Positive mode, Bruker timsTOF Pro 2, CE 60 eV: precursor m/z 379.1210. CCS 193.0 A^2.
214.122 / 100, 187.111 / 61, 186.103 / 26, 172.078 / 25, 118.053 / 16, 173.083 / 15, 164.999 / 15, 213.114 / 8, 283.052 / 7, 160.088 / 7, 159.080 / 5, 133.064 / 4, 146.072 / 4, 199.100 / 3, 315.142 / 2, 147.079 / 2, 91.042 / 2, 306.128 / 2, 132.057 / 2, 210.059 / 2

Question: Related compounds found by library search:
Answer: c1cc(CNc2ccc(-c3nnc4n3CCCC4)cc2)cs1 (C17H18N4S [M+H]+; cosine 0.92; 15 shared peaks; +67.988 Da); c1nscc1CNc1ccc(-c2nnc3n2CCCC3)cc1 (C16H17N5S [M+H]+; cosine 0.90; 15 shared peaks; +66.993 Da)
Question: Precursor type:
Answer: [M+H]+
Question: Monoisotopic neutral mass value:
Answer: 378.1126
Question: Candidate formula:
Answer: C18H17F3N4S
Question: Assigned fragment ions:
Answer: 214.122 C12H14N4+; 187.111 C11H13N3+; 186.103 C11H12N3+; 173.083 C9H9N4+; 164.999 C6H4F3S+
Question: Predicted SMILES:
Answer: FC(F)(F)c1cc(CNc2ccc(-c3nnc4n3CCCC4)cc2)cs1
Question: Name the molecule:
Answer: 4-{5H,6H,7H,8H-[1,2,4]triazolo[4,3-a]pyridin-3-yl}-N-{[5-(trifluoromethyl)thiophen-3-yl]methyl}aniline
